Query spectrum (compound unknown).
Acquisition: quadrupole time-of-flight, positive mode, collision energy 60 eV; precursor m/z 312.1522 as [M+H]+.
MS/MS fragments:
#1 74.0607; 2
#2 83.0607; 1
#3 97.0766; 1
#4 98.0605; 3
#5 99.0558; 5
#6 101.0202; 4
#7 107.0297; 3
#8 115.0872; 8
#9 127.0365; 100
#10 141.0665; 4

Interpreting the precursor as [M+H]+ gives M = 312.1522 - 1.0073, i.e. 311.1449 Da.
Of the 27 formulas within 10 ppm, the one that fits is C15H19F2N3O2 (+1.3 ppm, RDBE 7).
Diagnostic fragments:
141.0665 C6H9N2O2+, loss of C9H11F2N
127.0365 C7H5F2+, loss of C8H15N3O2
115.0872 C5H11N2O+, loss of C10H9F2NO
99.0558 C4H7N2O+, loss of C11H13F2NO
98.0605 C5H8NO+, loss of C10H12F2N2O
Proposed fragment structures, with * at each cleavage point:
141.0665 *C(=O)N1CC(NC(C)=O)C1
127.0365 *C(*)c1ccc(F)cc1F
115.0872 *N1CC(NC(C)=O)C1
98.0605 *CC(C*)NC(C)=O
On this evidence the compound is N-[2-(2,4-difluorophenyl)propyl]-3-acetamidoazetidine-1-carboxamide (C15H19F2N3O2), SMILES CC(=O)NC1CN(C(=O)NCC(C)c2ccc(F)cc2F)C1.
